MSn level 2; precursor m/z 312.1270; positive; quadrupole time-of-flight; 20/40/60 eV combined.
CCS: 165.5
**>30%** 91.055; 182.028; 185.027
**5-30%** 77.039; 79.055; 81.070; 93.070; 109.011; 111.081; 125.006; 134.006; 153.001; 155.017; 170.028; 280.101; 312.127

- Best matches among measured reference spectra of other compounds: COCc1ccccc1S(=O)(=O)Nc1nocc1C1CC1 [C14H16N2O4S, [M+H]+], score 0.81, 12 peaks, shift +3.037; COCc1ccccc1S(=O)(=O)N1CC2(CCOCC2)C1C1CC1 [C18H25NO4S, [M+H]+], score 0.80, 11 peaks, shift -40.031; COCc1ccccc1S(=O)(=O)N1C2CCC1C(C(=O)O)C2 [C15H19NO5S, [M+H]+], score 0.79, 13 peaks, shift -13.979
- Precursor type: [M+H]+
- Elemental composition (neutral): C15H21NO4S
- Note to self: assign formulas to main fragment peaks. 280.101 C14H18NO3S+, 185.027 C8H9O3S+, 182.028 C8H8NO2S+, 170.028 C7H8NO2S+, 91.055 C7H7+
- Which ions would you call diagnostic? 91.055 = benzyl/tropylium; 77.039 = phenyl
- Compound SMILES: COCc1ccccc1S(=O)(=O)N1CC2(CCOCC2)C1
